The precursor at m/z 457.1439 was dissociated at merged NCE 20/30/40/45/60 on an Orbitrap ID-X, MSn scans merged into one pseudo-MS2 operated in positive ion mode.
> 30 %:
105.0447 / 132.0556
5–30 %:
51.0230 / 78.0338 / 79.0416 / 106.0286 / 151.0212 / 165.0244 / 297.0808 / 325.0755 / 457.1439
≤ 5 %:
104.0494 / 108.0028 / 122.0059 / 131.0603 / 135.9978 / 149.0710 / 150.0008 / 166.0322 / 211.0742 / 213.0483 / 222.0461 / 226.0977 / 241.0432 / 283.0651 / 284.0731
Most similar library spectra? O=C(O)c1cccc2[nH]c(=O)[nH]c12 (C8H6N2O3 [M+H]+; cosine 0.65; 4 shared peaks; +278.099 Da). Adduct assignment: [M+H]+. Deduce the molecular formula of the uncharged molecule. C24H20N6O2S. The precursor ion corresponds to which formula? C24H21N6O2S+. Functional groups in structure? methoxy; thioether; benzene ring; pyridine. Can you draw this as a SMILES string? COc1ccc(-n2c(SCc3nc(-c4ccc(C)cc4)no3)nnc2-c2ccncc2)cc1. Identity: JW74.
